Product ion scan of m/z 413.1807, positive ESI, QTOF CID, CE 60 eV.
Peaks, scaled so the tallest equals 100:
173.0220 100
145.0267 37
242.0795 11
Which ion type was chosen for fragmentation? [M+H]+
Monoisotopic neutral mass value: 412.1722
Possible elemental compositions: C19H23F3N4O3 (+2.9 ppm), C19H31F3O2S2 (+4.0 ppm), C19H29ClN4O2S (+8.4 ppm), C13H29ClN8O3S (-9.1 ppm); 136 CHNOPSFCl formulas within 10 ppm
Which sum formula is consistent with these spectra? C19H23F3N4O3
Which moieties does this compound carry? amide; imide; tertiary amine; urea; benzene ring; piperazine; trifluoromethyl
Canonical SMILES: CC(C(=O)NC(=O)NC1CC1)N1CCN(C(=O)c2ccccc2C(F)(F)F)CC1
Any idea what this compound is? 3-cyclopropyl-1-(2-{4-[2-(trifluoromethyl)benzoyl]piperazin-1-yl}propanoyl)urea
